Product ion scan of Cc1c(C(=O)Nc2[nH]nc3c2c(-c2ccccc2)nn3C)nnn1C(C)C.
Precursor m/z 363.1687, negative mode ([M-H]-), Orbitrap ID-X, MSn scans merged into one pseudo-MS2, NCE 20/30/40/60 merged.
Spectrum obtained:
Large (30-100%) | 182.0598 [C10H6N4-]	197.0831 [C11H9N4-]
Medium (5-30%) | 41.0144	64.0066 [C3N2-]	65.0145 [C3HN2-]	79.0300	195.0676 [C11H7N4-]	363.1683 [C18H19N8O-]
Small (0-5%) | 41.9983 [CNO-]	168.0567 [C10H6N3-]	180.0442 [C10H4N4-]	238.0729 [C12H8N5O-]
